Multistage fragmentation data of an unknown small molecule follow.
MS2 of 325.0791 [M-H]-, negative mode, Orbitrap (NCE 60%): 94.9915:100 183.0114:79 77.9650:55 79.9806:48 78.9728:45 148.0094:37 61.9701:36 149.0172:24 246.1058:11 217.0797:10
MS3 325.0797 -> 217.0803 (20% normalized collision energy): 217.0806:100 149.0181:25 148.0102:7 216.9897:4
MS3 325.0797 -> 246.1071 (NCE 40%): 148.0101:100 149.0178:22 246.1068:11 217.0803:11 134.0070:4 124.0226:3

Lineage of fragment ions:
C13H17N4O2S2- -(CH4N2O2S)-> C12H13N2S-
C13H17N4O2S2- -(HNO2S)-> C13H16N3S-
Molecular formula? C13H18N4O2S2. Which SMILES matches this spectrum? NS(=O)(=O)NCC1CCCN(c2nc3ccccc3s2)C1.
